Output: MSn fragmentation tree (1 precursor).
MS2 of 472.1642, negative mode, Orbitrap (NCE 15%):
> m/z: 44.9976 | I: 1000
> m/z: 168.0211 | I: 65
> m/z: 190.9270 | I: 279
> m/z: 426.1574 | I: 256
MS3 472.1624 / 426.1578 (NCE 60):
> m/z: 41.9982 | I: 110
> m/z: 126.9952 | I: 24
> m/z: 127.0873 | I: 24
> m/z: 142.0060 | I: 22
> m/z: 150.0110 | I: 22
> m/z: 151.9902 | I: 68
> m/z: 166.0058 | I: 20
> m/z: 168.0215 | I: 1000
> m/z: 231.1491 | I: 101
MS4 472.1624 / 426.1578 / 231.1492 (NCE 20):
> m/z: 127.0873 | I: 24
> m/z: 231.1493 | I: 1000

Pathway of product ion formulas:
C24H27ClN3O5-, minus CH2O2 gives C23H25ClN3O3-, minus C9H6ClNO2 gives C14H19N2O-
adduct: [M+HCOO]-
formula: C23H26ClN3O3
smiles: CC(NC(=O)C1CCN(C(=O)N2CCOc3ccc(Cl)cc32)CC1)c1ccccc1
name: 1-(6-CHLORO-3,4-DIHYDRO-2H-1,4-BENZOXAZINE-4-CARBONYL)-N-(1-PHENYLETHYL)PIPERIDINE-4-CARBOXAMIDE
